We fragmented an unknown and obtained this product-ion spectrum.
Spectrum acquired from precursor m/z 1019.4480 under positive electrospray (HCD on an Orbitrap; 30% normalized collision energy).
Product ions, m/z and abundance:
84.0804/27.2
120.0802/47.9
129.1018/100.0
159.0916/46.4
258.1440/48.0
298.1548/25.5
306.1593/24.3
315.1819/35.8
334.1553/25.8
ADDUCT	[M+H]+
NEUTRAL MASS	1018.4405
PRECURSOR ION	C49H67N10O10S2+
FRAGMENTS	159.0916 C10H11N2+; 120.0802 C8H10N+
DIAGNOSTIC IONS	159.0916 = tryptophan immonium, 120.0802 = phenylalanine immonium
FORMULA	C49H66N10O10S2
RDBE	22
CLASS	Amino acids, peptides, and analogues
GROUPS	amide; lactam; alcohol; primary amine; benzene ring; indole
SMILES	CC(O)C(CO)NC(=O)C1CSSCC(NC(=O)C(N)Cc2ccccc2)C(=O)NC(Cc2ccccc2)C(=O)NC(Cc2c[nH]c3ccccc23)C(=O)NC(CCCCN)C(=O)NC(C(C)O)C(=O)N1
NAME	Octreotide
